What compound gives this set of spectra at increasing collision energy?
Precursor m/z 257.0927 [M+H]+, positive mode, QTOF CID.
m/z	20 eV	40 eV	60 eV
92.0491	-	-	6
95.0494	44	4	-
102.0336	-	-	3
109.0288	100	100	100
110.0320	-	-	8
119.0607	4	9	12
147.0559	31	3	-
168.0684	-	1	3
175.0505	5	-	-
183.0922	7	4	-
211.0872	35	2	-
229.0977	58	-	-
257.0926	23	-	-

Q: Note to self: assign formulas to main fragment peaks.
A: 229.0977 C13H13N2O2+; 211.0872 C13H11N2O+; 147.0559 C8H7N2O+; 119.0607 C7H7N2+; 109.0288 C6H5O2+
Q: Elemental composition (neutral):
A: C14H12N2O3
Q: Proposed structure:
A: Cc1ccc(C(=O)N2CC(=O)Nc3ccccc32)o1
